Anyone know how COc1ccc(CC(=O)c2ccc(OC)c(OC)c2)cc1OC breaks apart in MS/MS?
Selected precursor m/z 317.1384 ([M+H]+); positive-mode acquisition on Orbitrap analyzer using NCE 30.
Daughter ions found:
>30%: [151.0752]
5-30%: [165.0545 / 179.0702]
